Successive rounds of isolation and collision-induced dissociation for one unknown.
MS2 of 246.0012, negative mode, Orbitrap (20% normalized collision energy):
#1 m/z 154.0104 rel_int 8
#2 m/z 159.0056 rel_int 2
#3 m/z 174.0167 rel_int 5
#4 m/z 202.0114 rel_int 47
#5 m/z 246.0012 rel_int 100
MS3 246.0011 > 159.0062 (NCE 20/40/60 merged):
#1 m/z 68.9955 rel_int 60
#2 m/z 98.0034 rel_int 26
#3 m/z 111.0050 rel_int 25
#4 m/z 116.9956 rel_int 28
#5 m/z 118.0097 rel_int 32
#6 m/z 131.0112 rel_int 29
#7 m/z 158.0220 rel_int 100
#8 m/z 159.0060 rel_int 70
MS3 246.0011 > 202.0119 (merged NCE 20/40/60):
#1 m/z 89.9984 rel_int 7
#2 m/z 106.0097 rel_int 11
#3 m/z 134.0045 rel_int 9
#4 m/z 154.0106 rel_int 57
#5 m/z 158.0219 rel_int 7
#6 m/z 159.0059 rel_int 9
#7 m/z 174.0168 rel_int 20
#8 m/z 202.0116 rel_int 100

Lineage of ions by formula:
C9H3F3NO4- -(CO2)-> C8H3F3NO2-
adduct: [M-H]-
formula: C9H4F3NO4
smiles: O=C(O)c1cc2c(C(F)(F)F)cc(=O)[nH]c2o1
